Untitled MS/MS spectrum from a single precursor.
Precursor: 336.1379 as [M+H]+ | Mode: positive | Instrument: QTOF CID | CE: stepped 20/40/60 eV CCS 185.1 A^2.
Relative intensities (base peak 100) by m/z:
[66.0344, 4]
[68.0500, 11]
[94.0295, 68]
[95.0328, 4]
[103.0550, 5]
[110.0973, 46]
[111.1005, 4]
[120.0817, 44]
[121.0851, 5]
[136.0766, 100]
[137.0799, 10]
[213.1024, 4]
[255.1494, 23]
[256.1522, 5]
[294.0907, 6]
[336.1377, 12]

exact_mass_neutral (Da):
335.1304
Identify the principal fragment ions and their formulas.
136.0766 C8H10NO+, 110.0973 C7H12N+, 94.0295 C5H4NO+
Interpret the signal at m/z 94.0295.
C5H4NO+
Precursor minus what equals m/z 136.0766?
C8H12N2O2S
Determine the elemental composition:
C16H21N3O3S
2D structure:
CCc1ccc(NC(=O)c2cccn2C(C)C)cc1S(N)(=O)=O
